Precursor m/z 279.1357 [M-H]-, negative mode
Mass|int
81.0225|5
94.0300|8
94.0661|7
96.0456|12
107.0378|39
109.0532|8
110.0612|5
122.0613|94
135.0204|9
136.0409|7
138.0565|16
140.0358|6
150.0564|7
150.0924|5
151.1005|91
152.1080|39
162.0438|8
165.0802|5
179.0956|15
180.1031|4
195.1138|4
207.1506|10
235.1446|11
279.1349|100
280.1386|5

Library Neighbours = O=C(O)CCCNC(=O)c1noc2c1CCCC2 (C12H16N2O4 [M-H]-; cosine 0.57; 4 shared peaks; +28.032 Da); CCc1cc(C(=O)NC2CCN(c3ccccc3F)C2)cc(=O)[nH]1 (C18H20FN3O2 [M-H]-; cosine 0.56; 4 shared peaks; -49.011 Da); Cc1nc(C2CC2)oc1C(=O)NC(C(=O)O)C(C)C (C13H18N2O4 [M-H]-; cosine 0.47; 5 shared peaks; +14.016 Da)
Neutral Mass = 280.1423
Candidate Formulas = C14H20N2O4 (+2.4 ppm), C17H19F3 (-3.2 ppm), C11H24N2O4S (-9.6 ppm); 19 CHNOPSFCl formulas within 10 ppm
Formula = C14H20N2O4
Fragments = 179.0956 C10H13NO2-, 138.0565 C7H8NO2-, 122.0613 C7H8NO-, 107.0378 C6H5NO-, 96.0456 C5H6NO-
Rdbe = 6
Smiles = CCC(CC)c1cc(C(=O)N(CC(=O)O)C2CC2)on1
Instrument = Bruker timsTOF Pro 2
Collision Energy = 20/40/60 eV combined
Ccs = 169.4
